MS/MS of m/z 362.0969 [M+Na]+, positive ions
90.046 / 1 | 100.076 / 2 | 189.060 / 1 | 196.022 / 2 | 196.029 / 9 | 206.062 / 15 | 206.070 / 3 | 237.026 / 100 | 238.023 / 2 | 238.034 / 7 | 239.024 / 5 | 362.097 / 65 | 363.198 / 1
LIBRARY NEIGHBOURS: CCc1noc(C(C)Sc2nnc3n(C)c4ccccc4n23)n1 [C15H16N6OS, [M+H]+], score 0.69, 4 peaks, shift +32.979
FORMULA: C15H21N3O2S2
FRAGMENTS: 238.034 C9H13NNaOS2+; 237.026 C9H12NNaOS2+
RDBE: 7
SMILES: CC(C)c1noc(CS(=O)Cc2csc(C3CCCC3)n2)n1
INSTRUMENT: Bruker timsTOF Pro 2
COLLISION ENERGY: stepped 20/40/60 eV
CCS: 180.0
